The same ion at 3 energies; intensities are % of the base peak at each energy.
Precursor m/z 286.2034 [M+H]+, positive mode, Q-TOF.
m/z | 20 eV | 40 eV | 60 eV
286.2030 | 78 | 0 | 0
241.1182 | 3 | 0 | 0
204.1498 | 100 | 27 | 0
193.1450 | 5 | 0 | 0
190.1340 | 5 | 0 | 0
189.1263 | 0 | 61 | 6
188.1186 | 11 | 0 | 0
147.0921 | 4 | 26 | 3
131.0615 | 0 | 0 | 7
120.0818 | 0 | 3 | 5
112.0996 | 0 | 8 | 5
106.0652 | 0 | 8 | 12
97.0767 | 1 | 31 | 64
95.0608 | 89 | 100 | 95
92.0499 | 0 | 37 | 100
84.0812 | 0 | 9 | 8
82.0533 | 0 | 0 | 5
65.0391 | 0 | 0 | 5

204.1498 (C12H18N3+) is most intense at low collision energy but is overtaken by 92.0499 (C6H6N+) at high collision energy.
{"fragments": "204.1498 C12H18N3+, 189.1263 C11H15N3+, 188.1186 C11H14N3+, 147.0921 C9H11N2+, 106.0652 C7H8N+, 97.0767 C5H9N2+, 95.0608 C5H7N2+, 92.0499 C6H6N+", "formula": "C16H23N5", "smiles": "CC1CN(Cc2cccnc2)CCN1Cc1nccn1C"}
